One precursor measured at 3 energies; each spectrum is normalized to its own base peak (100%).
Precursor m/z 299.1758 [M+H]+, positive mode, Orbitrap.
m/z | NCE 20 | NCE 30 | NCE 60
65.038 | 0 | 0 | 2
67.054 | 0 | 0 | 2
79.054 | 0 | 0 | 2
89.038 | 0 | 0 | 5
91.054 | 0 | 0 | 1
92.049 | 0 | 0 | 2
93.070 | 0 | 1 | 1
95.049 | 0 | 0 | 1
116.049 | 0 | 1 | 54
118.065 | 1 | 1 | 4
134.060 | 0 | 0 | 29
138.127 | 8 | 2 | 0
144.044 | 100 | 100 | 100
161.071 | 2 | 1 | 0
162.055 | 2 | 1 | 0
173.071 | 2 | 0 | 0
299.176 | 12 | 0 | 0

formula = C18H22N2O2
smiles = O=C(NCC1CCOC2(CCC2)C1)c1cc2ccccn2c1
